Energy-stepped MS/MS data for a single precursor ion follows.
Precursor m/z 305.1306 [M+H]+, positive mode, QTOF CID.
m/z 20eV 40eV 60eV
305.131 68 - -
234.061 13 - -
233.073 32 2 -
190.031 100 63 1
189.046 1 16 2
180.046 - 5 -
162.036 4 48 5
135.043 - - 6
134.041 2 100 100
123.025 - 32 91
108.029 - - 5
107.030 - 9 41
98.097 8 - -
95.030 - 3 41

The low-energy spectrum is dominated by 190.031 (C10H5FNO2+), the high-energy spectrum by 134.041 (C8H5FN+).
Formula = C16H17FN2O3
Smiles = CC1OCCN(C(=O)c2ncoc2-c2ccc(F)cc2)C1C
